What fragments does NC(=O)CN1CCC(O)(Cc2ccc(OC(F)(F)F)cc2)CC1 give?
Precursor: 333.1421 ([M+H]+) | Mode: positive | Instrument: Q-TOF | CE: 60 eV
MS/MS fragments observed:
94.066,4% / 95.074,10% = C6H9N+ / 96.082,3% = C6H10N+ / 103.055,4% / 109.046,23% / 115.055,6% / 127.055,13% / 175.038,100% = C8H6F3O+ / 189.052,4% = C9H8F3O+ / 199.037,6% = C10H6F3O+ / 201.053,5% = C10H8F3O+ / 212.045,3% = C11H7F3O+ / 213.052,5% = C11H8F3O+ / 214.048,3% / 216.064,3% = C10H9F3NO+ / 226.060,5% = C12H9F3O+
CCS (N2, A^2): 178.6
